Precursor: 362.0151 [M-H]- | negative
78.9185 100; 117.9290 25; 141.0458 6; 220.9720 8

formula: C15H14BrN3O3
precursor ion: C15H13BrN3O3-
fragments: 220.9720 C9H6BrN2-; 141.0458 C9H5N2-; 78.9185 Br-
smiles: C1(C(=O)O)CCN(C(=O)c2[nH]nc(-c3ccccc3)c2Br)C1
instrument: Bruker timsTOF Pro 2
collision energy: 60 eV
ccs: 177.1
